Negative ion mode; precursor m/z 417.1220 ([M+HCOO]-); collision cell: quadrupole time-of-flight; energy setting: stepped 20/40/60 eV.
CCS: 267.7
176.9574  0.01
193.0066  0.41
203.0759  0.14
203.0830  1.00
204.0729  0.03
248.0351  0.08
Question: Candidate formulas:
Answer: C20H21ClN2O3 (-0.7 ppm), C10H21FN6O6S (+2.9 ppm), C21H16N4O3 (+4.2 ppm), C13H20N6O5S (+5.9 ppm); 113 CHNOPSFCl formulas within 10 ppm
Question: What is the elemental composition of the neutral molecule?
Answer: C20H21ClN2O3
Question: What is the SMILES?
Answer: CC(c1ccccc1)N(CC(N)=O)C(=O)Cc1cc(Cl)cc2c1OCC2
Question: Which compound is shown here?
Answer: 2-[2-(5-chloro-2,3-dihydro-1-benzofuran-7-yl)-N-[(1R)-1-phenylethyl]acetamido]acetamide
